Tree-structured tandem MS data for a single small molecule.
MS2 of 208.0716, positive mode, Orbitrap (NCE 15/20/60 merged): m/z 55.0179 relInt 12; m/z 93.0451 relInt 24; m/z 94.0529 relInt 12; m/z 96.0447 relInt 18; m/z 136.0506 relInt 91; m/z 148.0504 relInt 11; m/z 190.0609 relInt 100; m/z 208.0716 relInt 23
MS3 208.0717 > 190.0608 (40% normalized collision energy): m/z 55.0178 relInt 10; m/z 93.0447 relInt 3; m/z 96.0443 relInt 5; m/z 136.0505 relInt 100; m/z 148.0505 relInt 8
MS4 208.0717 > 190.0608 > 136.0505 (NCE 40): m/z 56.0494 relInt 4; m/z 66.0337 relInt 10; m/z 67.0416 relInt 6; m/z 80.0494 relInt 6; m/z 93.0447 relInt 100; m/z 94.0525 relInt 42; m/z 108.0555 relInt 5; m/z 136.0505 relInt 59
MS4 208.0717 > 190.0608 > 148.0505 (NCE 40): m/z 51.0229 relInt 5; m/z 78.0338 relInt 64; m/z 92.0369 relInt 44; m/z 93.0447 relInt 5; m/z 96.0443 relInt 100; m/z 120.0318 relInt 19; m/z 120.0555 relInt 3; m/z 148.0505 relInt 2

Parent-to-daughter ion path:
C9H10N3O3+ -(H2O)-> C9H8N3O2+ -(C3H2O)-> C6H6N3O+
C9H10N3O3+ -(H2O)-> C9H8N3O2+ -(C2H2O)-> C7H6N3O+
1. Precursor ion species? [M+H]+
2. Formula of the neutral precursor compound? C9H9N3O3
3. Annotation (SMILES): O=C(O)CCn1nc2ccccn2c1=O
